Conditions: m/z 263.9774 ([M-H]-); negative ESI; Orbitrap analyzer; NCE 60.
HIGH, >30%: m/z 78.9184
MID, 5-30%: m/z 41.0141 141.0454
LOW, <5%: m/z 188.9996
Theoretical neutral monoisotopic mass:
264.9851
Write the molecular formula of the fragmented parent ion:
C10H7BrN3O-
Main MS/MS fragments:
141.0454 C9H5N2-; 78.9184 Br-
m/z 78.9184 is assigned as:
Br-
Determine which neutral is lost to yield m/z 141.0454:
CH2BrNO
Motif-indicating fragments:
78.9184 = bromide
MolecularFormula:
C10H8BrN3O
How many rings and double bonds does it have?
8
Ontology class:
Diazines / Pyrimidines and pyrimidine derivatives
Key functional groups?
aniline nitrogen, benzene ring, pyrimidine, aryl bromide
Compound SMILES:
O=c1nc(N)[nH]c(-c2ccccc2)c1Br
